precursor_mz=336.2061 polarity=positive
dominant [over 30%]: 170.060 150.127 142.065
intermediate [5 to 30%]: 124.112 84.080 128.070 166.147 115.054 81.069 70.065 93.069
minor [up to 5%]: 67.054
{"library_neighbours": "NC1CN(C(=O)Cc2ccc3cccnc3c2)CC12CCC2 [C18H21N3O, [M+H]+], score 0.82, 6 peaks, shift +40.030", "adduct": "[M+H]+", "neutral_mass": "335.1998", "formula": "C21H25N3O", "diagnostic_ions": "70.065 = pyrrolinium (proline/pyrrolidine immonium)", "smiles": "Cc1ccnc2ccc(C(=O)N3CC(N4CC5CCCC5C4)C3)cc12", "instrument": "Orbitrap ID-X", "collision_energy": "60% (normalized)"}
